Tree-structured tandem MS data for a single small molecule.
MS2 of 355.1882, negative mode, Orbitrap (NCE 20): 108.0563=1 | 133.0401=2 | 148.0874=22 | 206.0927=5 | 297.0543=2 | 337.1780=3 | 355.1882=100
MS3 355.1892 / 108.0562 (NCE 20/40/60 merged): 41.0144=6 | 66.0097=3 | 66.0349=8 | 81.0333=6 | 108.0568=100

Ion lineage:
C18H23N6O2-, minus C13H17N3O2 gives C5H6N3-
Which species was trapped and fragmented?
[M-H]-
Deduce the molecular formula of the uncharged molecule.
C18H24N6O2
In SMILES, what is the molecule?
CN(C)c1ncccc1C(=O)NCC1CCC(c2nc(C3CC3)n[nH]2)O1
